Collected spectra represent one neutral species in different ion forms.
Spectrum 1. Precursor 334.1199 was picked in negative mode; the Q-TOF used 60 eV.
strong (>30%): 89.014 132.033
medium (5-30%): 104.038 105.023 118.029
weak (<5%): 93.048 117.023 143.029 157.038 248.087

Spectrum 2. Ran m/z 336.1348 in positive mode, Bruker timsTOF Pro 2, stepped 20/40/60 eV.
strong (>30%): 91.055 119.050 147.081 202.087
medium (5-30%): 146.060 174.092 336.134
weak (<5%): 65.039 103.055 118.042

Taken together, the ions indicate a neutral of 335.1272 from 334.1199 as [M-H]-, 335.1275 from 336.1348 as [M+H]+.
Formula: C19H17N3O3
Fragments: from the [M-H]- precursor, 132.033 C7H4N2O-; 118.029 C7H4NO-; 105.023 C6H3NO-; 104.038 C6H4N2-; 89.014 C5HN2-
Smiles: CCOc1ccc(-c2nc(Cn3ccc(C)c(C#N)c3=O)co2)cc1
